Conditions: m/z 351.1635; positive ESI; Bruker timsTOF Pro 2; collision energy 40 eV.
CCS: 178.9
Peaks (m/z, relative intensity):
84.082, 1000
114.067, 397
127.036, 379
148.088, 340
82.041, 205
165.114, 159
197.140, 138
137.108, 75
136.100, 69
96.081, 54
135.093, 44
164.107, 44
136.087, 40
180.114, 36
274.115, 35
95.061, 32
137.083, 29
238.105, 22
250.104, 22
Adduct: [M+H]+
Formula: C17H20F2N4O2
Name: 2-(2,5-difluorophenyl)-1-{2-[3-(methoxymethyl)-1H-1,2,4-triazol-5-yl]piperidin-1-yl}ethan-1-one
Smiles: COCc1n[nH]c(C2CCCCN2C(=O)Cc2cc(F)ccc2F)n1
